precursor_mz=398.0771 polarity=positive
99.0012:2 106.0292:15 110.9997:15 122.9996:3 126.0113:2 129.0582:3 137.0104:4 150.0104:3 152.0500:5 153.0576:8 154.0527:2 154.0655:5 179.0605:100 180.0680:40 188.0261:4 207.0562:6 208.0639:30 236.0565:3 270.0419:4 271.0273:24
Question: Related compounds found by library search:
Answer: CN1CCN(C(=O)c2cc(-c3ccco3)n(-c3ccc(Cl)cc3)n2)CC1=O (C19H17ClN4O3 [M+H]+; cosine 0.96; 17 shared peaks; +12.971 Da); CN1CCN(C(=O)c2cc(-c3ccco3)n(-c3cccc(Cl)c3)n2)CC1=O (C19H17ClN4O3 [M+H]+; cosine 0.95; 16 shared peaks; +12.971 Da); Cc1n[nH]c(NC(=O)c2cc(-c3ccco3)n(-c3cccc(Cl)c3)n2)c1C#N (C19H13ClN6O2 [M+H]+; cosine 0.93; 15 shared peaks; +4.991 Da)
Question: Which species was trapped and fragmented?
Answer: [M+H]+
Question: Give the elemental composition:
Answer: C17H12ClN7O3
Question: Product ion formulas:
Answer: 271.0273 C14H8ClN2O2+; 207.0562 C13H7N2O+; 180.0680 C12H8N2+; 179.0605 C12H7N2+; 110.9997 C6H4Cl+
Question: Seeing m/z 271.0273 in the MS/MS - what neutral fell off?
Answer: C3H5N5O
Question: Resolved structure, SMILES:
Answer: NC(=O)c1[nH]nnc1NC(=O)c1cc(-c2ccco2)n(-c2cccc(Cl)c2)n1
Question: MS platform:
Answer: Bruker timsTOF Pro 2
Question: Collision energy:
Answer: 60 eV
Question: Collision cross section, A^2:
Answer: 196.8
